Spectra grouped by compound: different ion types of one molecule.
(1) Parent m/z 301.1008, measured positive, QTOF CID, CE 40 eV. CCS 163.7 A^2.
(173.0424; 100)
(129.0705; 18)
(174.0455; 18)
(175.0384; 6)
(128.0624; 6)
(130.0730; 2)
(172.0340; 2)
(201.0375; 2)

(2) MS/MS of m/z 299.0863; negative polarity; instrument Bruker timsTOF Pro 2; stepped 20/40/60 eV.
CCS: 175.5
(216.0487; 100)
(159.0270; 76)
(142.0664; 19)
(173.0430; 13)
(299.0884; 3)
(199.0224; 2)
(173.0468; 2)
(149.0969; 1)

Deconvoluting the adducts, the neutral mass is 300.0935 from 301.1008 as [M+H]+; 300.0936 from 299.0863 as [M-H]-.
- Molecular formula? C16H16N2O2S
- What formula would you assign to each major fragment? from the [M+H]+ precursor, 173.0424 C11H9S+; 129.0705 C10H9+; 128.0624 C10H8+
- Identify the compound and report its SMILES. S(CC(=O)NC(=O)NCC=C)c1ccc2ccccc2c1
